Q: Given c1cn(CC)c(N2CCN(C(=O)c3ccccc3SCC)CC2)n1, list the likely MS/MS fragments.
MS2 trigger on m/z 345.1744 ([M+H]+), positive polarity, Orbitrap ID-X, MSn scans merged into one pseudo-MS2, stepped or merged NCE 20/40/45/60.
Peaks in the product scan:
**weak [0-5%]** 115.0541
**medium [5-30%]** 68.9792; 44.9793 [CHS+]; 165.0368 [C9H9OS+]; 103.0541; 65.0384; 109.0105 [C6H5S+]; 137.0418 [C8H9S+]
**strong [30-100%]** 147.0261 [C9H7S+]; 135.0261 [C8H7S+]; 91.0541; 345.1739 [C18H25N4OS+]
